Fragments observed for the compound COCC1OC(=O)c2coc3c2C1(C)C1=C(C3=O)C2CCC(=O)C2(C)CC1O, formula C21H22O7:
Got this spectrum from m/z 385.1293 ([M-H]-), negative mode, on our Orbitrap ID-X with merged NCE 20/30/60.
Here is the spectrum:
99.009 5 C4H3O3-
211.112 2 C15H15O-
223.076 3 C15H11O2-
224.084 5 C15H12O2-
239.107 24 C16H15O2-
251.070 13 C16H11O3-
252.078 44 C16H12O3-
253.086 2 C16H13O3-
267.101 87 C17H15O3-
281.081 8 C17H13O4-
326.114 6 C19H18O5-
341.137 100 C20H21O5-
385.127 23 C21H21O7-
